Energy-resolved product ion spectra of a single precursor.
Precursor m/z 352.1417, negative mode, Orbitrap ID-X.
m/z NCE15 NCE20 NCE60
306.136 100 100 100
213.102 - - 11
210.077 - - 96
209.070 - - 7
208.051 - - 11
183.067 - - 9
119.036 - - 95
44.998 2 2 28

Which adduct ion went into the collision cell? [M+HCOO]-. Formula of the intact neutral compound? C17H17N5O. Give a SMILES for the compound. O=C(Nc1cccc(-c2ccc3nncn3n2)c1)C1CCCC1.
